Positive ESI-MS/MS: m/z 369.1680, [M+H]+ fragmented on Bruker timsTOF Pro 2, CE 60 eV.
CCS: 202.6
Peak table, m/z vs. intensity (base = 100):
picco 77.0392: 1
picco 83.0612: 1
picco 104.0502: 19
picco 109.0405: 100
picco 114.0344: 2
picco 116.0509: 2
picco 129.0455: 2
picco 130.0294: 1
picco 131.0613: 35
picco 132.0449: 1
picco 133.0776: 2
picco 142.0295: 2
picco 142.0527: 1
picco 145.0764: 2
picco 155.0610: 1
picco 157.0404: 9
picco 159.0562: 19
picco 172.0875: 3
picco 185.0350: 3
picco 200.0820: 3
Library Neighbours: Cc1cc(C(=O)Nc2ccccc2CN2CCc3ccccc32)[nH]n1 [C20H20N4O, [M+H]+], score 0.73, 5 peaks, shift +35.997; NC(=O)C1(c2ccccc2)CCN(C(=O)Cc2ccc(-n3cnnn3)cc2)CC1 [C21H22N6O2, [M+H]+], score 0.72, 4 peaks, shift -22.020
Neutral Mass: 368.1597
Candidate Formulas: C18H20N6O3 (+2.8 ppm), C15H26F2N2O4S (+7.0 ppm), C19H29O3PS (+8.7 ppm); 76 CHNOPSFCl formulas within 10 ppm
Formula: C18H20N6O3
Fragments: 200.0820 C11H10N3O+; 172.0875 C10H10N3+; 157.0404 C9H5N2O+; 131.0613 C8H7N2+; 109.0405 C5H5N2O+; 104.0502 C7H6N+
Smiles: Cc1cc(C(=O)Nc2cccc(-n3cc(C(=O)O)nn3)c2)nn1C(C)(C)C
